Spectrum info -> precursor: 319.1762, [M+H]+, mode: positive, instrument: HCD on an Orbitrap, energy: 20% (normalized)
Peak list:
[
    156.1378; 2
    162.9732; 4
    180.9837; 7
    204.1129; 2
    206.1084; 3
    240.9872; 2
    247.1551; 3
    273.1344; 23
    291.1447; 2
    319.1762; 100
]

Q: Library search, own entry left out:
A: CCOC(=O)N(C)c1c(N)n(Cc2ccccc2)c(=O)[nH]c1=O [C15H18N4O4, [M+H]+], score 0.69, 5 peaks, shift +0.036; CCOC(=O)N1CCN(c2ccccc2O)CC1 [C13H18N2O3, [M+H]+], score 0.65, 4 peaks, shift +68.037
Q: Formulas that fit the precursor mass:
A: C16H22N4O3 (-0.8 ppm), C9H22N10OS (-3.0 ppm), C9H19FN10O2 (+4.0 ppm); 15 CHNOPSFCl formulas within 5 ppm
Q: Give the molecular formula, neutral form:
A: C16H22N4O3
Q: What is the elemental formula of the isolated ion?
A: C16H23N4O3+
Q: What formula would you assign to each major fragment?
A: 273.1344 C14H17N4O2+
Q: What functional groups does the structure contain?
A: ketone; carbamate; piperazine; pyrimidine
Q: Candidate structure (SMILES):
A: C(C)OC(=O)N1CCN(c2ncc3c(n2)CC(C)CC3=O)CC1
